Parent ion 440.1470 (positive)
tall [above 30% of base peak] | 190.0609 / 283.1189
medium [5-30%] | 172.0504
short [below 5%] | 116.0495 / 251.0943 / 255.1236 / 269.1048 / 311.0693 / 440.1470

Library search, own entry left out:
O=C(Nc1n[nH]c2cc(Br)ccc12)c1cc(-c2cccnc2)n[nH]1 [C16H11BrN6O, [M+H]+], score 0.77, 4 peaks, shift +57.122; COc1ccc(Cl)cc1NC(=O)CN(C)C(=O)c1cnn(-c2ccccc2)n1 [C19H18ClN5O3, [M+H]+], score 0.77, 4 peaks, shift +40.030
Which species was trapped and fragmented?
[M+H]+
What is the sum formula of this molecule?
C22H22ClN5O3
Proposed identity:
N-(5-CHLORO-2-METHOXYPHENYL)-1-[5-(PYRIDIN-2-YL)-1H-PYRAZOLE-3-CARBONYL]PIPERIDINE-3-CARBOXAMIDE
Structure, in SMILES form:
COc1ccc(Cl)cc1NC(=O)C1CCCN(C(=O)c2cc(-c3ccccn3)n[nH]2)C1
Instrument:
Orbitrap ID-X
Energy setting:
NCE 30%
